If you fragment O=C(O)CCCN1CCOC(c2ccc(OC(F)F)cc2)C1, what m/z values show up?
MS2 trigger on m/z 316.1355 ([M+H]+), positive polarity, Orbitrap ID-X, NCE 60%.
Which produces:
43.0176=1.000,
45.0333=0.786,
69.0331=0.094,
87.0437=0.870,
91.0538=0.228,
103.0538=0.152,
107.0488=0.101,
115.0539=0.067,
117.0570=0.077,
118.0648=0.108,
121.0645=0.264,
130.0648=0.214,
131.0727=0.127,
134.0598=0.146,
144.0805=0.075,
145.0645=0.156,
157.0458=0.107,
185.0647=0.343,
196.0568=0.142,
198.0724=0.594
